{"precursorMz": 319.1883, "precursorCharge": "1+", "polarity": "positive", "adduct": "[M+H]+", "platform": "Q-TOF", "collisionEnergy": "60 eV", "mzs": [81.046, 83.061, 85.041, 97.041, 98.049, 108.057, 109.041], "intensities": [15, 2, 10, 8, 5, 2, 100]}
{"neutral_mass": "318.1804", "precursor_ion": "C15H23N6O2+", "fragments": "109.041 C5H5N2O+; 97.041 C4H5N2O+; 85.041 C3H5N2O+; 81.046 C4H5N2+", "formula": "C15H22N6O2", "rdbe": "8", "name": "N-[(1S)-1-cyclopentylethyl]-5-methyl-1-[(5-methyl-1,3,4-oxadiazol-2-yl)methyl]-1H-1,2,3-triazole-4-carboxamide", "smiles": "Cc1nnc(Cn2nnc(C(=O)NC(C)C3CCCC3)c2C)o1"}
